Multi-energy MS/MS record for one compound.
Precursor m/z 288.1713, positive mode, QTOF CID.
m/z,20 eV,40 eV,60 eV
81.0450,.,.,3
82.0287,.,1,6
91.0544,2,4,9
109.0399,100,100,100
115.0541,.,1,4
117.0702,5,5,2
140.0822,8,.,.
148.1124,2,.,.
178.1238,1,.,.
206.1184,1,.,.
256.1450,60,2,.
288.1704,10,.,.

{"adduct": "[M+H]+", "formula": "C16H21N3O2", "smiles": "COCC(Cc1ccccc1)N(C)C(=O)c1cnn(C)c1"}
